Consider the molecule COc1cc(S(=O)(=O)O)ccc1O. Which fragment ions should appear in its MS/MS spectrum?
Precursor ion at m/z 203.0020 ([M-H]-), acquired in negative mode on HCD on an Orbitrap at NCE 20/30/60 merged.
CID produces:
dominant, 30-100%: m/z 124.0161	187.9778	203.0011
intermediate, 5-30%: m/z 79.9570	123.0083
minor, 0-5%: m/z 95.0134
